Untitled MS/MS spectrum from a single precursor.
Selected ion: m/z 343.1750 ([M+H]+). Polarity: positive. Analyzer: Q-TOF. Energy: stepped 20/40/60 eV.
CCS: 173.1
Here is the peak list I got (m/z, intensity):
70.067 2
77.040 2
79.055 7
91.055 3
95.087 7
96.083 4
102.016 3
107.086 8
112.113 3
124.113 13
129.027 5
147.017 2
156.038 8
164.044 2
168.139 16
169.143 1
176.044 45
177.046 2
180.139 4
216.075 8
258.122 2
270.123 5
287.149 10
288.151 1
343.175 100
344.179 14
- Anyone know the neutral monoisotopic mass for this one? 342.1667
- Which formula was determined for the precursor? C16H22F3N4O+
- Fragmentation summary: 287.149 C13H18F3N4+, 216.075 C9H9F3N3+, 176.044 C6H5F3N3+, 168.139 C10H18NO+, 124.113 C8H14N+
- Annotation, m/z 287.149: C13H18F3N4+
- Neutral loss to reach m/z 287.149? C3H4O
- Candidate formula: C16H21F3N4O
- What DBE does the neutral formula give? 7
- Functional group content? amide; pyrrolidine; pyrimidine; trifluoromethyl
- Can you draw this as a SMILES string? CCC(=O)N1CCCC1C1CCCN1c1nccc(C(F)(F)F)n1
- Which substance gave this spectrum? 1-{1'-[4-(trifluoromethyl)pyrimidin-2-yl]-[2,2'-bipyrrolidin]-1-yl}propan-1-one
